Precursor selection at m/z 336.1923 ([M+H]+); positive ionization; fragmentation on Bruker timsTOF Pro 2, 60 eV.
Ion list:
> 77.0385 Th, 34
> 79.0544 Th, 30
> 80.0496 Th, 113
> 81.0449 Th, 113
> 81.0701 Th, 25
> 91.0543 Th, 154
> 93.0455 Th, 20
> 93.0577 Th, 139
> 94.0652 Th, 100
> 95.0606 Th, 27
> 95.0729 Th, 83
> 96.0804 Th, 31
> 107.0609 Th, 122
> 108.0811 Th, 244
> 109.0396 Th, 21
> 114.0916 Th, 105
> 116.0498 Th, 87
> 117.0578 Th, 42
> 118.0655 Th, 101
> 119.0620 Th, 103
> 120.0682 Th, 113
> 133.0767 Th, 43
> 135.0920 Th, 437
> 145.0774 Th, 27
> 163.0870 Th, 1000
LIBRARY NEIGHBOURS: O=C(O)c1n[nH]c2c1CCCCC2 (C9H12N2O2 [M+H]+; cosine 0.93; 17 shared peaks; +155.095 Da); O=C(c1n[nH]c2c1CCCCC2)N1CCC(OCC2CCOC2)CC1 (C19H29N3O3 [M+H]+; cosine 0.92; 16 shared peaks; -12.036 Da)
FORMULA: C17H25N3O4
FRAGMENTS: 163.0870 C9H11N2O+, 135.0920 C8H11N2+, 108.0811 C7H10N+, 107.0609 C6H7N2+, 93.0577 C6H7N+
GROUPS: ester, amide, alcohol, methoxy, piperidine, pyrazole
SMILES: O=C(c1n[nH]c2c1CCCCC2)N1CCC(C(O)C(=O)OC)CC1
NAME: methyl 2-(1-{1H,4H,5H,6H,7H,8H-cyclohepta[c]pyrazole-3-carbonyl}piperidin-4-yl)-2-hydroxyacetate
